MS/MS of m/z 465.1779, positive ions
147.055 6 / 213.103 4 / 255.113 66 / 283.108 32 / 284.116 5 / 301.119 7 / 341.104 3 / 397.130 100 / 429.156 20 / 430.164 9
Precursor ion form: [M+H]+. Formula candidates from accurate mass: C20H33Cl2F3O4 (-0.4 ppm), C24H24N4O6 (+2.2 ppm), C22H26F2N4O3S (+2.7 ppm), C15H34FN4O5PS2 (+3.0 ppm), C23H33N2O2PS2 (-3.2 ppm); 135 CHNOPSFCl formulas within 5 ppm. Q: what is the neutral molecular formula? C24H24N4O6. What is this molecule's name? Tryptoquivaline R. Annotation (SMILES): COC(=O)C(CC1(O)c2ccccc2N2C(=O)C(C)(C)N(O)C21)n1cnc2ccccc2c1=O. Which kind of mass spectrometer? Orbitrap ID-X. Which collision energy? NCE 15%.
